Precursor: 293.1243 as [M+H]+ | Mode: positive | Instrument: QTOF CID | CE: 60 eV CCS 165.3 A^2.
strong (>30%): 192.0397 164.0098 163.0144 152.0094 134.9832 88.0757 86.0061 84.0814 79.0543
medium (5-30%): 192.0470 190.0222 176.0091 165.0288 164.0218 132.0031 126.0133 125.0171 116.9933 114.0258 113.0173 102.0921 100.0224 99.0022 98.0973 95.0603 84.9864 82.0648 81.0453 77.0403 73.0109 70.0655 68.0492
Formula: C11H18F2N4OS
Smiles: CC1CN(c2nnc(C(F)F)s2)CC(C)N1CCO
